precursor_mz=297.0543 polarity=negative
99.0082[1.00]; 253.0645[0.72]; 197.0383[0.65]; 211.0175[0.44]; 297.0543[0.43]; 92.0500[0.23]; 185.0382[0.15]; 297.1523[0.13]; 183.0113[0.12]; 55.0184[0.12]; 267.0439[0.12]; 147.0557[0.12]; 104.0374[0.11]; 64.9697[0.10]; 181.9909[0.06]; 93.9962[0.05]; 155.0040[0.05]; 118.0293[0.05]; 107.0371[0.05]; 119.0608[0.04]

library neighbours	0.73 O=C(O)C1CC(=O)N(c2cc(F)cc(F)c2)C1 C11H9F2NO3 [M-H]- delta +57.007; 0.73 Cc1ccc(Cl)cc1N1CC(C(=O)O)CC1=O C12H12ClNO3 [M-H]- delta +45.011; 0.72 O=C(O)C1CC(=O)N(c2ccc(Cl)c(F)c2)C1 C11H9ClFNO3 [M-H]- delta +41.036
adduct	[M-H]-
formula	C12H14N2O5S
precursor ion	C12H13N2O5S-
neutral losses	CO2 (carbon dioxide) to 253.0645
smiles	CNS(=O)(=O)c1ccc(N2CC(C(=O)O)CC2=O)cc1
instrument	Orbitrap ID-X
collision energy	NCE 20/30/60 merged
